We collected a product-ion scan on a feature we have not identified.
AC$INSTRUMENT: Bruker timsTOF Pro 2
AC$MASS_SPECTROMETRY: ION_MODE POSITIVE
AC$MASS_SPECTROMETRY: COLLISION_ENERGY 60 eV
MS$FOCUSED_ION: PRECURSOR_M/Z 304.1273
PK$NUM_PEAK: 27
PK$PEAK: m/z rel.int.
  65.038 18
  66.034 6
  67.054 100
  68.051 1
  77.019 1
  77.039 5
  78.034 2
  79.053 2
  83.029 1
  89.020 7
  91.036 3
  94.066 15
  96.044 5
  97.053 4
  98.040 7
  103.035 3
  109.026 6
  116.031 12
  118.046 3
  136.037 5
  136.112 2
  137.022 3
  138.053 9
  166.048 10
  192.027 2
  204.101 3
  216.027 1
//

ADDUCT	[M+H]+
NEUTRAL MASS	303.1195
PRECURSOR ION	C13H17F3N3O2+
FRAGMENTS	166.048 C6H7F3NO+, 116.031 C5H4F2N+, 94.066 C6H8N+, 67.054 C5H7+, 65.038 C5H5+
FORMULA	C13H16F3N3O2
RDBE	6
GROUPS	amide, nitrile, pyrrolidine, trifluoromethyl
SMILES	N#CC1(C(=O)N2CC(C(N)=O)C(C(F)(F)F)C2)CCCC1
